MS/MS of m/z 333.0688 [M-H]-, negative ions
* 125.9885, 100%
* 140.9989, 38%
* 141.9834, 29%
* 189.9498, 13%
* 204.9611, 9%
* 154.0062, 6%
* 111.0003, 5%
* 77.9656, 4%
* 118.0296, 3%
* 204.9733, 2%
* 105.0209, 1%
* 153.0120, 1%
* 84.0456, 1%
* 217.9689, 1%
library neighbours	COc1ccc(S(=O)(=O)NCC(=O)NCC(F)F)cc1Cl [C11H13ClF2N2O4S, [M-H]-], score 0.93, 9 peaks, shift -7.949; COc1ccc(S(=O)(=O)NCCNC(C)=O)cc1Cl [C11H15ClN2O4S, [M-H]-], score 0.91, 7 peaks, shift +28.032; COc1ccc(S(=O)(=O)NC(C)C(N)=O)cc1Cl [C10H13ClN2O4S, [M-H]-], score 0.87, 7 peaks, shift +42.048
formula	C13H19ClN2O4S
rdbe	5
smiles	COc1ccc(S(=O)(=O)NCCCC(=O)N(C)C)cc1Cl
instrument	Bruker timsTOF Pro 2
collision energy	60 eV
ccs	178.7
